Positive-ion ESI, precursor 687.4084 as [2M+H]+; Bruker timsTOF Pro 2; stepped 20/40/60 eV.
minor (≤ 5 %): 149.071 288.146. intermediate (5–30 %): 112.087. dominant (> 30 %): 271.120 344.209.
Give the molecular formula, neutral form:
C18H25N5O2
What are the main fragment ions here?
344.209 C18H26N5O2+, 288.146 C14H18N5O2+, 271.120 C14H15N4O2+, 112.087 C5H10N3+
Unsaturation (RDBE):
9
Predicted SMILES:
Cc1cc(NC(=O)CNc2ccc(C(=O)NC(C)(C)C)cc2)n(C)n1
